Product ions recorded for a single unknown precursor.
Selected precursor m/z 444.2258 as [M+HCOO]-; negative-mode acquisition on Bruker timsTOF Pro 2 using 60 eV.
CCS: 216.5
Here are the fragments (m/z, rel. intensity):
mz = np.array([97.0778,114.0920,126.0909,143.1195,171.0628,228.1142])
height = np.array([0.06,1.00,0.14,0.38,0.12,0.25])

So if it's [M+HCOO]-, the molecule itself is 444.2258 - 44.9982 = 399.2276 Da.
formula_candidates=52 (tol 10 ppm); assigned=C21H29N5O3; error=+1.4 ppm; rdbe=10
Product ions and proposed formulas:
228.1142 C13H14N3O-, loss of C9H16N2O4
143.1195 C7H15N2O-, loss of C15H15N3O4
126.0909 C7H12NO-, loss of C15H18N4O4
114.0920 C6H12NO-, loss of C16H18N4O4
97.0778 C5H9N2-, loss of C17H21N3O5
Structure: CCC(C)NC(=O)CCNC(=O)N1CCC(c2nc(-c3ccccc3)no2)CC1 (C21H29N5O3).
